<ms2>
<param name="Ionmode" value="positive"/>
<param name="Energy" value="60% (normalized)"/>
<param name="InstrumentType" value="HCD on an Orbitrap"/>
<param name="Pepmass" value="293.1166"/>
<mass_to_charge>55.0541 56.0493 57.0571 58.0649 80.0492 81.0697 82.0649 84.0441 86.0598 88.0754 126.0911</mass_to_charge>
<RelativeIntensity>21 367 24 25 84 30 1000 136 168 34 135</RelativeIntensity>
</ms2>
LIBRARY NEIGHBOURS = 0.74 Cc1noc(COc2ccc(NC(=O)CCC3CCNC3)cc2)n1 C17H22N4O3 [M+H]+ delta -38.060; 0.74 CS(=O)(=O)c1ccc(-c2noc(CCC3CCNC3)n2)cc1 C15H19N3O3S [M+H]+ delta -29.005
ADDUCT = [M+H]+
FORMULA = C11H20N2O5S
SMILES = O1CCN(S(=O)(=O)N2CCC(CCC(=O)O)C2)CC1
